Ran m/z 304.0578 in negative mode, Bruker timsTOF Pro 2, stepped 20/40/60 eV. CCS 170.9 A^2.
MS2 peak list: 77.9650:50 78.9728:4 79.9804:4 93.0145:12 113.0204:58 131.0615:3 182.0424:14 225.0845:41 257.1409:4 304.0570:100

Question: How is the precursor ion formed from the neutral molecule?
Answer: [M-H]-
Question: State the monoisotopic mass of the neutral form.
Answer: 305.0646
Question: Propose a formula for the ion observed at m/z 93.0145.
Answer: C6H2F-
Question: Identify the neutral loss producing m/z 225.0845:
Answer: HNO2S
Question: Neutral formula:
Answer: C11H13F2N3O3S
Question: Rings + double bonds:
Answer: 6
Question: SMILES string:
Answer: NS(=O)(=O)N1CCN(C(=O)c2ccc(F)c(F)c2)CC1
